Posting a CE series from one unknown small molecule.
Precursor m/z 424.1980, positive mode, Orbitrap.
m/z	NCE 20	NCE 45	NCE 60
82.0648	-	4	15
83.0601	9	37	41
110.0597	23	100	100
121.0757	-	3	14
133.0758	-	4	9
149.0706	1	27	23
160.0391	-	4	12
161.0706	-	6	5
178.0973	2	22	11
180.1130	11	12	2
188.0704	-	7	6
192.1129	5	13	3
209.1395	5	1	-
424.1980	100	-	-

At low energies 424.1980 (C22H26N5O4+) dominates the spectrum; 110.0597 (C6H8NO+) does so at high energies.
1. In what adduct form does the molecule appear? [M+H]+
2. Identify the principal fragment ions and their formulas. 192.1129 C10H14N3O+; 180.1130 C9H14N3O+; 178.0973 C9H12N3O+; 160.0391 C9H6NO2+; 149.0706 C8H9N2O+; 121.0757 C7H9N2+; 110.0597 C6H8NO+; 83.0601 C4H7N2+
3. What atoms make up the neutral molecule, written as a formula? C22H25N5O4
4. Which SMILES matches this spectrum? CN1C(=O)CC(CNC(=O)CCCN2C(=O)c3ccccc3C2=O)C1c1nccn1C
